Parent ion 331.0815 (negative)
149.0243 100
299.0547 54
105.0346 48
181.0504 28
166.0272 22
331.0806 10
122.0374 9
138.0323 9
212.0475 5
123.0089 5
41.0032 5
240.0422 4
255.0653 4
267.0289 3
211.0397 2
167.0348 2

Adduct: [M-H]-
Neutral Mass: 332.0896
Formula: C17H16O7
Fragments: 299.0547 C16H11O6-, 149.0243 C8H5O3-, 105.0346 C7H5O-
Np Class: Polyketides; Aromatic polyketides
Smiles: COC(=O)c1cc(O)cc(OC)c1C(=O)c1c(O)cc(C)cc1O
Name: Sulochrin
Instrument: Orbitrap ID-X
Collision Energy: stepped or merged NCE 20/30/60
